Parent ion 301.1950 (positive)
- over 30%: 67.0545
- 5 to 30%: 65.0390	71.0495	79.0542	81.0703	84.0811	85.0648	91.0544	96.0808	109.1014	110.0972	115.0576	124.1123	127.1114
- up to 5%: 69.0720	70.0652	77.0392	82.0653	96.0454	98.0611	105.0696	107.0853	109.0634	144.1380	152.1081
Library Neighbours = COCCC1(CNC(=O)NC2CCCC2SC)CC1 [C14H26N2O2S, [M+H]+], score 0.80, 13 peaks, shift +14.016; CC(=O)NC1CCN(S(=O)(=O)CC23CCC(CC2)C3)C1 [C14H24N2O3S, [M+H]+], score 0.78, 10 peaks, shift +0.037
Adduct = [M+H]+
Neutral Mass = 300.1871
Candidate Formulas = C13H22F2N6 (+1.1 ppm), C15H28N2O2S (+1.9 ppm), C20H25FO (-4.1 ppm), C12H26F2N2O4 (+5.5 ppm); 13 CHNOPSFCl formulas within 10 ppm
Formula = C15H28N2O2S
Fragments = 109.1014 C8H13+, 81.0703 C6H9+, 71.0495 C4H7O+, 67.0545 C5H7+, 65.0390 C5H5+
Smiles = CSC1CCC(NC(=O)NCCCC2CCCCO2)C1
Name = 3-[3-(methylsulfanyl)cyclopentyl]-1-[3-(oxan-2-yl)propyl]urea
Instrument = Bruker timsTOF Pro 2
Collision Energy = 60 eV
Ccs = 175.8
